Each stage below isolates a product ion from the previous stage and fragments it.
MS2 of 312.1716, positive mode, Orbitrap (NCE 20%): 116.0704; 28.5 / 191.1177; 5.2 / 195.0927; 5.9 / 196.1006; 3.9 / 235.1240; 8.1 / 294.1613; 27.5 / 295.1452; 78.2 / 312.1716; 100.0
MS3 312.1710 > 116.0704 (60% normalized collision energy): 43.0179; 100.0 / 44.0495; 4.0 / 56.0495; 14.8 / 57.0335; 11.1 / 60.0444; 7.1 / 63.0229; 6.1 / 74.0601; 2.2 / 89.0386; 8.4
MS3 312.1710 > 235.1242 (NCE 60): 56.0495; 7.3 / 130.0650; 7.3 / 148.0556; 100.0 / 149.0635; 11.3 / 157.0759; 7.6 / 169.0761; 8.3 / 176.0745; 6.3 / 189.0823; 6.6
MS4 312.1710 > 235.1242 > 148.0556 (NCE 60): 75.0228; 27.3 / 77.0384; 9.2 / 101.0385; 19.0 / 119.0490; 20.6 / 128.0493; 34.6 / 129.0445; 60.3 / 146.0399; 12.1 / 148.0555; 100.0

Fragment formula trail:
C15H23FN3O3+ -(C10H13FN2O)-> C5H10NO2+
C15H23FN3O3+ -(C2H7NO2)-> C13H16FN2O+ -(C4H9NO)-> C9H7FN+
1. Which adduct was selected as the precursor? [M+H]+
2. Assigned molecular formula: C15H22FN3O3
3. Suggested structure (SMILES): O1CCN(c2ccc(N(CC(O)CN)C(C)=O)cc2F)CC1
4. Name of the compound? BL6BV7F8EG
